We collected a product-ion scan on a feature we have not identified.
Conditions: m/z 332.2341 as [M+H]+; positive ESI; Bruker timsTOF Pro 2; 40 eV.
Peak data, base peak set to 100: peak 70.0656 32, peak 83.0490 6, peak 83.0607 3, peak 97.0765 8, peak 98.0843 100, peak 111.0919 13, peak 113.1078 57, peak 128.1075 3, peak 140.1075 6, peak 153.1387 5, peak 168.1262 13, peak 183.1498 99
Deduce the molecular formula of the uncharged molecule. C19H29N3O2
Name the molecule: N-(2,4-dimethylphenyl)-2-{4-[(oxolan-3-yl)methyl]piperazin-1-yl}acetamide
Please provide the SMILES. Cc1ccc(NC(=O)CN2CCN(CC3CCOC3)CC2)c(C)c1
